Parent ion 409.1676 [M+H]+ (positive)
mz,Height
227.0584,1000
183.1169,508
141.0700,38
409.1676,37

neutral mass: 408.1605
candidate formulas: C24H25ClN2O2 (-0.3 ppm), C12H27F3N6O2S2 (+3.5 ppm), C20H18F2N8 (-4.7 ppm); 76 CHNOPSFCl formulas within 5 ppm
formula: C24H25ClN2O2
fragments: 227.0584 C10H12ClN2O2+, 183.1169 C14H15+, 141.0700 C11H9+
class: Benzenoids > Naphthalenes
smiles: CC(C)(Cc1ccc2ccccc2c1)NCC(O)COc1cccc(Cl)c1C#N
instrument: Orbitrap ID-X
collision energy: NCE 20
